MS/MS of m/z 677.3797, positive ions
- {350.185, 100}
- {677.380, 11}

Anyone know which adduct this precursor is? [2M+Na]+
Q: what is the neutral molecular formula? C19H25N3O2
Instrument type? Bruker timsTOF Pro 2
Energy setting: 20 eV
Collision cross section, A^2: 258.4
